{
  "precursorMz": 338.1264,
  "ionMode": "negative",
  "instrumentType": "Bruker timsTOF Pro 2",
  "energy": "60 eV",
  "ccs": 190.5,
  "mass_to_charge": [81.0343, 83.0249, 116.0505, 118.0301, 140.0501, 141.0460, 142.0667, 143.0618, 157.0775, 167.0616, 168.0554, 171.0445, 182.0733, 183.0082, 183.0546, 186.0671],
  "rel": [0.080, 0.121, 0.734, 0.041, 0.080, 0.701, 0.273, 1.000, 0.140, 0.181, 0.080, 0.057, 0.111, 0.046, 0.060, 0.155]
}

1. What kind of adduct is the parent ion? [M-H]-
2. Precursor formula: C17H16N5O3-
3. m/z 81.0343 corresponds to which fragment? C5H5O-
4. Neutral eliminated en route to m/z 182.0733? C6H8N2O3
5. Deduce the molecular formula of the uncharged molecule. C17H17N5O3
6. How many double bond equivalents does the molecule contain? 12
7. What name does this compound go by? 1-(4-{1-[(2-methylfuran-3-yl)formamido]ethyl}phenyl)-1H-1,2,3-triazole-4-carboxamide
8. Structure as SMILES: Cc1occc1C(=O)NC(C)c1ccc(-n2cc(C(N)=O)nn2)cc1
